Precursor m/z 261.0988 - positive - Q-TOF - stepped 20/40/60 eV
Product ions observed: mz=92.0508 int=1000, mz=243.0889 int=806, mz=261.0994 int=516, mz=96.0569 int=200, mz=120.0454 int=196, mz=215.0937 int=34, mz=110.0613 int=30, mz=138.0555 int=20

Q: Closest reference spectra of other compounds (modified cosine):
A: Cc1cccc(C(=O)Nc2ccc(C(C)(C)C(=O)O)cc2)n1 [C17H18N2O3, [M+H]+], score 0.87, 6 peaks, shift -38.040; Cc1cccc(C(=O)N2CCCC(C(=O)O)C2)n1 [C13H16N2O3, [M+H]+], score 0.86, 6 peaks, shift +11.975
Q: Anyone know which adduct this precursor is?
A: [M+H]+
Q: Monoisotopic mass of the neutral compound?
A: 260.0909
Q: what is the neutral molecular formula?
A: C12H12N4O3
Q: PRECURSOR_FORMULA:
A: C12H13N4O3+
Q: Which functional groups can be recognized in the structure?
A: carboxylic acid; amide; pyridine; pyrazole
Q: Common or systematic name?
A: 2-[3-(6-methylpyridine-2-amido)-1H-pyrazol-1-yl]acetic acid
Q: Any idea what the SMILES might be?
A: Cc1cccc(C(=O)Nc2ccn(CC(=O)O)n2)n1
